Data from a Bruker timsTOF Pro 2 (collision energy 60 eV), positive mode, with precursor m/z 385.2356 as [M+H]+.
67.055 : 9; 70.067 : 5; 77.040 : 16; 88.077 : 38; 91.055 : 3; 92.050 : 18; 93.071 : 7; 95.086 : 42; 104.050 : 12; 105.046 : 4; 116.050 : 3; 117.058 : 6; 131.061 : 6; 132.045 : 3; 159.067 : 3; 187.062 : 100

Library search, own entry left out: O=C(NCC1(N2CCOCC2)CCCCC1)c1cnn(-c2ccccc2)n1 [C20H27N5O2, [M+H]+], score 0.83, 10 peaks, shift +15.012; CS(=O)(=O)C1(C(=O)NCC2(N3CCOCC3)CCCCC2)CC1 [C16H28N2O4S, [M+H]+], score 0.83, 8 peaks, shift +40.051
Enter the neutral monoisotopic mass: 384.2274
State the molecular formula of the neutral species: C20H28N6O2
Do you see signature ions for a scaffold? 77.040 = phenyl
Translate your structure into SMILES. C1COCCN1C1(CNC(=O)Nc2cnn(-c3ccccc3)n2)CCCCC1
